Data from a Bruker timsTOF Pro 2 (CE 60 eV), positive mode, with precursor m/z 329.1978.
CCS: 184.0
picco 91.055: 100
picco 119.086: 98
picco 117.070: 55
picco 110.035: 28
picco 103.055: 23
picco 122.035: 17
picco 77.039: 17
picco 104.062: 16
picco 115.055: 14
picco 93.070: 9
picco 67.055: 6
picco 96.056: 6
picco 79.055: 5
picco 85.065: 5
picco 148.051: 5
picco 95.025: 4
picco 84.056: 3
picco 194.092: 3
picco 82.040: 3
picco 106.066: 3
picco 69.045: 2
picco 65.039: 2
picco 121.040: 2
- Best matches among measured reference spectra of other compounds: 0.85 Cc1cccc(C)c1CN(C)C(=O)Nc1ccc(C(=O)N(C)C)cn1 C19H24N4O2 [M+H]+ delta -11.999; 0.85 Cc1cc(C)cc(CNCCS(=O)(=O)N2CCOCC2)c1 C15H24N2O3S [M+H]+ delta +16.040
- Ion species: [M+H]+
- Formula: C18H24N4O2
- Which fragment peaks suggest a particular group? 91.055 = benzyl/tropylium; 77.039 = phenyl
- Calc. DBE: 9
- Which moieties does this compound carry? urea; benzene ring; pyrazole
- In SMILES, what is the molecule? Cc1cccc(CCNC(=O)Nc2cnn(CC3CCCO3)c2)c1
